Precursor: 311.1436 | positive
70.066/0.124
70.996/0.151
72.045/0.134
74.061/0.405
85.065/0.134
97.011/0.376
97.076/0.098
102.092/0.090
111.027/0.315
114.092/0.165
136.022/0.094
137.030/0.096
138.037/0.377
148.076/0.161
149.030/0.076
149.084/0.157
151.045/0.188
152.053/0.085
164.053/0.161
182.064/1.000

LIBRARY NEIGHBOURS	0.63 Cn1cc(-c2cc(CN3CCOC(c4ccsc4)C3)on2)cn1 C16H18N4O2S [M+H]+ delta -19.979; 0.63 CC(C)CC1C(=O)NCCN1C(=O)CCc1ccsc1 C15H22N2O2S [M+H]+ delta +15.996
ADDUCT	[M+H]+
FORMULA	C15H22N2O3S
SMILES	O1CCN(CC(=O)NCC2CCCO2)CC1c1cccs1
NAME	N-[(oxolan-2-yl)methyl]-2-[2-(thiophen-2-yl)morpholin-4-yl]acetamide
INSTRUMENT	Bruker timsTOF Pro 2
COLLISION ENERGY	40 eV
CCS	179.6
